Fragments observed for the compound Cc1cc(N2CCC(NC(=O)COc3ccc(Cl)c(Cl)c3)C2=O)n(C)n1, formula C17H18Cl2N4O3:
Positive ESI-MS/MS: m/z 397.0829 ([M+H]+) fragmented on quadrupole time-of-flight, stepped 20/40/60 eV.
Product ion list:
peak,m/z,int
1,397.0844,999
2,193.1092,375
3,124.0874,317
4,150.1030,67
5,138.0667,57
6,178.0981,46
7,165.1142,27
8,236.1278,25
